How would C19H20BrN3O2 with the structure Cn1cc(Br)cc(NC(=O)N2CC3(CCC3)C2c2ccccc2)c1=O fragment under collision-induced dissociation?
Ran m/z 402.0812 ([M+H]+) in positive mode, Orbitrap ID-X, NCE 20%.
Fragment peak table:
masses: [129.070, 157.101, 174.128, 202.981, 228.961]
heights: [5, 19, 14, 97, 100]
ion: ["C10H9+", "C12H13+", "C12H16N+", "C6H8BrN2O+", "C7H6BrN2O2+"]
